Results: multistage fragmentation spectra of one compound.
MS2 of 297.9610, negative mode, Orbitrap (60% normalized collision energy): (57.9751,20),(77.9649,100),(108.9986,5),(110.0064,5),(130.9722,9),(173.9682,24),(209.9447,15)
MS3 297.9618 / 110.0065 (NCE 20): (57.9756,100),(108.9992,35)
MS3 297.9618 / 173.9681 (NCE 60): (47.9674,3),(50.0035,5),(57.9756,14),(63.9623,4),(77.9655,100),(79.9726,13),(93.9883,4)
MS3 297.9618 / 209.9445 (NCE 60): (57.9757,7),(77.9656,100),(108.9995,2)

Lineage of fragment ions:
C8H9ClNO5S2-, minus C3H5ClO3 gives C5H4NO2S2-
C8H9ClNO5S2-, minus C3H4O3 gives C5H5ClNO2S2-
{"adduct": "[M-H]-", "formula": "C8H10ClNO5S2", "smiles": "Cc1cc(S(=O)(=O)NCC(O)C(=O)O)sc1Cl"}
